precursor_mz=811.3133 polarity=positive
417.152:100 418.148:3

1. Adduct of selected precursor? [2M+Na]+
2. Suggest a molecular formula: C19H21F3N4O2
3. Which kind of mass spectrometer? Bruker timsTOF Pro 2
4. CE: 20/40/60 eV combined
5. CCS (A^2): 290.7
